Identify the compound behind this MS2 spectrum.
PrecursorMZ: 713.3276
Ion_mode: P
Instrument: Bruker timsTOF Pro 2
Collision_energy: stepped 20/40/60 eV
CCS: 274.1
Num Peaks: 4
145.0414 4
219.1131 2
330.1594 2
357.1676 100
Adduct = [2M+H]+
Formula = C17H20N6O3
Smiles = CCn1c(C2CC(OC)CN2C(=O)c2ccc3cncn3c2)n[nH]c1=O
